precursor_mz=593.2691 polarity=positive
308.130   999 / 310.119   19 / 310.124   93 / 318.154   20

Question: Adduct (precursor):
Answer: [2M+Na]+
Question: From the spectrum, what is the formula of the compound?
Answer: C14H23NO3S
Question: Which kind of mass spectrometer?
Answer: Bruker timsTOF Pro 2
Question: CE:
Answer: 40 eV
Question: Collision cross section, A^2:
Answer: 261.1
